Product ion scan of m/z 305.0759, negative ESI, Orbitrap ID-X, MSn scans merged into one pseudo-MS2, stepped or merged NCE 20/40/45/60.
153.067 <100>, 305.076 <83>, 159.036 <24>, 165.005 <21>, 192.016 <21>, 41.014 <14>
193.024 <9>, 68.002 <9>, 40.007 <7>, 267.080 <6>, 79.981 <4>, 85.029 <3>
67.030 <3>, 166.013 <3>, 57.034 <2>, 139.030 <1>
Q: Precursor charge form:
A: [M-H]-
Q: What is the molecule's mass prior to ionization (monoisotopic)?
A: 306.0838
Q: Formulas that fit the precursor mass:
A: C12H13F3N2O4 (+1.4 ppm), C15H15FN2O2S (-2.1 ppm), C10H18F3O5P (-4.0 ppm); 29 CHNOPSFCl formulas within 5 ppm
Q: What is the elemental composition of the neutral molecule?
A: C15H15FN2O2S
Q: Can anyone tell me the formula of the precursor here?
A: C15H14FN2O2S-
Q: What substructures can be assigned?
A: amide; benzene ring; thiazole; aryl fluoride
Q: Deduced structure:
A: CC1OCCC1C(=O)Nc1ncc(-c2ccc(F)cc2)s1
